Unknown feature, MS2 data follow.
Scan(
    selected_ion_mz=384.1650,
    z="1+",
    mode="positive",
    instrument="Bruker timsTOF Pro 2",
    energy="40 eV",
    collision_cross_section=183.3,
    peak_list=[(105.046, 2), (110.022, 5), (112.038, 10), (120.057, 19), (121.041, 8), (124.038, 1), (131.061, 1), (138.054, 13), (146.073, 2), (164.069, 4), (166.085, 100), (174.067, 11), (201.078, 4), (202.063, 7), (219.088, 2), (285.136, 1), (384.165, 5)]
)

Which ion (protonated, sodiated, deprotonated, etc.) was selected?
[M+H]+
Neutral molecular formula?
C17H20F3N5O2
Canonical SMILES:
O=C(CCc1nc(-c2ccncc2)no1)NC1CCN(CC(F)(F)F)CC1
Assigned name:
3-[3-(pyridin-4-yl)-1,2,4-oxadiazol-5-yl]-N-[1-(2,2,2-trifluoroethyl)piperidin-4-yl]propanamide
